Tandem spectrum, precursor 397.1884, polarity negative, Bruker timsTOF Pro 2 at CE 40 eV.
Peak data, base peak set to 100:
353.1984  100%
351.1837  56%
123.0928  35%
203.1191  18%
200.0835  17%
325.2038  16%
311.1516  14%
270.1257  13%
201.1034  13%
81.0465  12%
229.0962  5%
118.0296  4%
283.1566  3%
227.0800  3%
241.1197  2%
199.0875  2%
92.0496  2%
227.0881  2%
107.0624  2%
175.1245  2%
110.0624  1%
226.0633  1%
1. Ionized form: [M-H]-
2. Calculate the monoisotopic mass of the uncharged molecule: 398.1954
3. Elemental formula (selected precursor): C21H25N4O4-
4. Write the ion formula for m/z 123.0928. C7H11N2-
5. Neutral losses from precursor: CO2 (carbon dioxide) to 353.1984; CH2O2 (formic acid (or H2O + CO)) to 351.1837
6. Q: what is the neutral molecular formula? C21H26N4O4
7. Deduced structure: Cc1nn(C(C)C)cc1C(=O)Nc1cccc(C(=O)N2CCCCC2C(=O)O)c1
